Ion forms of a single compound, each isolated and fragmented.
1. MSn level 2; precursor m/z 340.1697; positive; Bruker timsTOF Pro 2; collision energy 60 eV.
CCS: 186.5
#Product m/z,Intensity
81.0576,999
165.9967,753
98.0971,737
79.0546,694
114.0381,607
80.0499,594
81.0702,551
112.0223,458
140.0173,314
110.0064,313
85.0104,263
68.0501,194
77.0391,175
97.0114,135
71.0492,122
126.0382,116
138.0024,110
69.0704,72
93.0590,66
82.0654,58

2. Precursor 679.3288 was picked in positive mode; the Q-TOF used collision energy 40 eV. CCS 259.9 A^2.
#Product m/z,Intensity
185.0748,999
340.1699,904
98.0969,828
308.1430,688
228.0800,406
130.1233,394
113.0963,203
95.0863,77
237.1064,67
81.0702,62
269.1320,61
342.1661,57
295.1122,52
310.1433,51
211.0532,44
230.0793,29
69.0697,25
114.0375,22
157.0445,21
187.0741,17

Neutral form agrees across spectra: 339.1624 from 340.1697 as [M+H]+; 339.1608 from 679.3288 as [2M+H]+.
1. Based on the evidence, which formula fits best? C16H25N3O3S
2. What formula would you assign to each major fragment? from the [M+H]+ precursor, 165.9967 C7H4NO2S+; 114.0381 C5H8NS+; 98.0971 C6H12N+; 81.0576 C5H7N+; 79.0546 C6H7+
3. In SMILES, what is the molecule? CCNC(=O)c1cc(NC(=O)NCC2(CCOC)CC2)c(C)s1
4. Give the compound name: N-ethyl-4-[({[1-(2-methoxyethyl)cyclopropyl]methyl}carbamoyl)amino]-5-methylthiophene-2-carboxamide
